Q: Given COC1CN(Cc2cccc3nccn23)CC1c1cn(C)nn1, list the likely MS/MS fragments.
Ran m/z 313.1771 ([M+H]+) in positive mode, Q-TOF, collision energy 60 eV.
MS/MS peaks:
68.050; 6% / 77.039; 13% / 78.034; 27% / 80.050; 12% / 81.045; 11% / 82.065; 9% / 94.065; 23% / 104.050; 25% / 107.060; 11% / 111.068; 9% /
119.061; 93% / 121.077; 8% / 131.061; 100% / 132.068; 81% / 135.092; 91% / 147.056; 8%
